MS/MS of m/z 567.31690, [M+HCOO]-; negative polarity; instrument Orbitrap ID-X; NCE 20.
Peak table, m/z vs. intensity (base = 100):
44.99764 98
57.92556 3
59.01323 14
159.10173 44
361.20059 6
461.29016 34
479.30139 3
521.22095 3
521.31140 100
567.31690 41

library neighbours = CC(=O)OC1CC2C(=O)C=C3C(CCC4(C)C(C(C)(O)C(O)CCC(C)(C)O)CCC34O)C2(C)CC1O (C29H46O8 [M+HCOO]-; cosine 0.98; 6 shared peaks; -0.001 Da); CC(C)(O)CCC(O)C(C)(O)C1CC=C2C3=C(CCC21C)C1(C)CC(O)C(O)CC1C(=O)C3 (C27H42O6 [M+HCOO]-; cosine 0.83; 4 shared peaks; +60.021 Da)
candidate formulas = C19H43F4N8O2P (+0.8 ppm), C29H46O8 (-1.1 ppm), C26H46F3N2O3P (-2.1 ppm), C23H42N10O2S (-5.0 ppm); 69 CHNOPSFCl formulas within 5 ppm
formula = C29H46O8
neutral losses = CH2O2 (formic acid from the adduct) to 521.31140
diagnostic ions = 59.01323 = acetate or sugar cross-ring ion
rdbe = 7
class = Steroids and steroid derivatives
groups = ester; ketone; alcohol; steroid-type tetracycle
smiles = C1CC(C(C)(O)C(O)CCC(C)(C)O)C2(C)CCC3C(=CC(=O)C4CC(O)C(OC(C)=O)CC43C)C12O
name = 2-O-Acetyl-20-hydroxyecdysone
reported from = Rhaponticum carthamoides
